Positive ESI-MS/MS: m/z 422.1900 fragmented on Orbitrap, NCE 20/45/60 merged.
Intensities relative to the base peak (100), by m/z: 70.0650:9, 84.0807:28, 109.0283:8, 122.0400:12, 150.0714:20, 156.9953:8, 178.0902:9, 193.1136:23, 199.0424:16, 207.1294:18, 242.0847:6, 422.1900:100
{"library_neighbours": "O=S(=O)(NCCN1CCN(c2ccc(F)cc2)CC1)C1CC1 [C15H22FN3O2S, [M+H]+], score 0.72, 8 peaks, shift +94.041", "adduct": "[M+H]+", "candidate_formulas": "C32H23N (-0.8 ppm), C21H28FN3O3S (-1.9 ppm), C21H25F6NO (-3.1 ppm), C26H28ClNO2 (+4.4 ppm); 67 CHNOPSFCl formulas within 5 ppm", "formula": "C21H28FN3O3S", "fragments": "207.1294 C12H16FN2+; 199.0424 C9H11O3S+; 193.1136 C11H14FN2+; 156.9953 C6H5O3S+; 150.0714 C9H9FN+; 122.0400 C7H5FN+; 84.0807 C5H10N+; 70.0650 C4H8N+", "groups": "tertiary amine; aniline nitrogen; sulfonamide; benzene ring; piperazine; aryl fluoride", "smiles": "CCCOc1ccc(S(=O)(=O)NCCN2CCN(c3ccc(F)cc3)CC2)cc1"}
